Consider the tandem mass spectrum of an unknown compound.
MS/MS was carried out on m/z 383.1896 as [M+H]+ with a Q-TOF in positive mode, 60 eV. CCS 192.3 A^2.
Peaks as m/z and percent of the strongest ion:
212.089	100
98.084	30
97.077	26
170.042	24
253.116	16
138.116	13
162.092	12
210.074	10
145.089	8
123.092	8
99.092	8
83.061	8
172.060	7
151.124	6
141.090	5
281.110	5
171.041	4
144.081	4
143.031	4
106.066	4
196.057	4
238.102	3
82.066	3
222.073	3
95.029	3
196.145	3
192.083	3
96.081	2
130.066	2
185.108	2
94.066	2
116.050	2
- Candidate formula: C18H24F2N4O3
- Proposed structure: NC(=O)CN1CCN(C2CCCN(c3ccc(OC(F)F)cc3)C2=O)CC1
